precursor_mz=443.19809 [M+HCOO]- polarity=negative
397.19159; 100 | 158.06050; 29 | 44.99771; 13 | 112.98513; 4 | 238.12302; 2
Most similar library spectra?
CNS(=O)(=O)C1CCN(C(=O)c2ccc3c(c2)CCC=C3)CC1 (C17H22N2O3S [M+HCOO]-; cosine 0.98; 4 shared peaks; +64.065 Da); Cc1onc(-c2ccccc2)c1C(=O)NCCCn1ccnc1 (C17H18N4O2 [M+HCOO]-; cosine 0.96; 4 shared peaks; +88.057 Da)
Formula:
C26H26N2O2
Fragmentation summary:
397.19159 C26H25N2O2-; 158.06050 C10H8NO-
RDBE:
15
Structure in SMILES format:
CC(NC(=O)C(Cc1ccccc1)Cc1ccccc1)c1ccc2c(c1)CC(=O)N2
Instrument:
Orbitrap ID-X
Energy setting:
NCE 15
